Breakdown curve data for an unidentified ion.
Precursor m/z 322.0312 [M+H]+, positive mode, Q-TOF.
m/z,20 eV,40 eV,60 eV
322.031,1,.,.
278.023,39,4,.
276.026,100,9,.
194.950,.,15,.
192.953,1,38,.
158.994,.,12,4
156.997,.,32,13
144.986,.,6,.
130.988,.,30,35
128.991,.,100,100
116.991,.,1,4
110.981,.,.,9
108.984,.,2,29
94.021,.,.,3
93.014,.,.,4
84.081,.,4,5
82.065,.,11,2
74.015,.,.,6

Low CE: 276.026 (C11H12ClFNO2S+) most intense. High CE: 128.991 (C6H3ClF+) most intense.
Formula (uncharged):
C12H13ClFNO4S
Deduced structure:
CC1CCC(C(=O)O)N1S(=O)(=O)c1cc(F)ccc1Cl
